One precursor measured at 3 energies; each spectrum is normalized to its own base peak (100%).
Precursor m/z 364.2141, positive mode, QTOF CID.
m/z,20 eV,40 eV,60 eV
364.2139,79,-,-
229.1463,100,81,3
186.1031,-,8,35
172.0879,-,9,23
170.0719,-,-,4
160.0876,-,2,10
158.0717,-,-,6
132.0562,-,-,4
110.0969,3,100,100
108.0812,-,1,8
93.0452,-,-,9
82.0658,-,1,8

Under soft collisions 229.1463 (C13H17N4+) leads; under hard collisions 110.0969 (C7H12N+) leads.
- Ion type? [M+H]+
- Which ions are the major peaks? 229.1463 C13H17N4+, 186.1031 C11H12N3+, 172.0879 C10H10N3+, 110.0969 C7H12N+
- Formula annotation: C21H25N5O
- What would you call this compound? N-(2-methylphenyl)-2-(4-{[1,2,4]triazolo[4,3-a]pyridin-3-yl}piperidin-1-yl)propanamide
- Give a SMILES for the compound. Cc1ccccc1NC(=O)C(C)N1CCC(c2nnc3ccccn23)CC1
